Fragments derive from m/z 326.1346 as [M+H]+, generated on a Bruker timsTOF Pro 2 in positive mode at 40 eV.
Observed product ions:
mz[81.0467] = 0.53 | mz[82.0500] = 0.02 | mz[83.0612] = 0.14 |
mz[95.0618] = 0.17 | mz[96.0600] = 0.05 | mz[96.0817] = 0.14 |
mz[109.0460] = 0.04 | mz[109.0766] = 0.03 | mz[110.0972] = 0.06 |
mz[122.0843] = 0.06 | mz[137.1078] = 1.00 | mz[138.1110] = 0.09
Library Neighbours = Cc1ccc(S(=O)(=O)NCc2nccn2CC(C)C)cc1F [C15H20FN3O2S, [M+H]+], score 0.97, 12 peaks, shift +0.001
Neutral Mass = 325.1260
Formula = C15H20FN3O2S
Rdbe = 7
Smiles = Cc1c(F)cccc1S(=O)(=O)NCc1nccn1CC(C)C
